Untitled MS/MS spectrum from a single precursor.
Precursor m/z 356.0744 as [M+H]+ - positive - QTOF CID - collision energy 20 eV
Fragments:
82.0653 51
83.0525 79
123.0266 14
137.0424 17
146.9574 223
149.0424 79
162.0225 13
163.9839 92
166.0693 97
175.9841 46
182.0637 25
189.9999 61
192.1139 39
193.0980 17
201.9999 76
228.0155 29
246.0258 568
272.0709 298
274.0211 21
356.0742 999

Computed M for [M+H]+: 356.0744 - 1.0073 = 355.0671
Of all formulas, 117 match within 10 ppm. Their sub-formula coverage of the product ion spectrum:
C11H18FN3O5S2 -0.2 ppm, 96%
C13H17Cl2F2N3O2 +1.5 ppm, 96%
C14H17N3O4S2 +3.0 ppm, 96%
Parsimony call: C14H17N3O4S2 (+3.0 ppm, RDBE 8) beats C11H18FN3O5S2, which covers the fragments equally but needs more heteroatom kinds.
Peak-by-peak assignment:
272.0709 C10H14N3O4S+, loss of C4H4S
246.0258 C9H12NO3S2+, loss of C5H6N2O
201.9999 C7H8NO2S2+, loss of C7H10N2O2
163.9839 C4H6NO2S2+, loss of C10H12N2O2
146.9574 C4H3O2S2+, loss of C10H15N3O2
Pieces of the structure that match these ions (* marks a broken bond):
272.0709 *S(=O)(=O)NCC1CCC(c2nc(C3CC3)no2)O1
246.0258 *C1CCC(CNS(=O)(=O)c2cccs2)O1
201.9999 *CC(*)CNS(=O)(=O)c1cccs1
163.9839 *NS(=O)(=O)c1cccs1
Result: N-{[(2R,5S)-5-(3-cyclopropyl-1,2,4-oxadiazol-5-yl)oxolan-2-yl]methyl}thiophene-2-sulfonamide | C14H17N3O4S2 | O=S(=O)(NCC1CCC(c2nc(C3CC3)no2)O1)c1cccs1
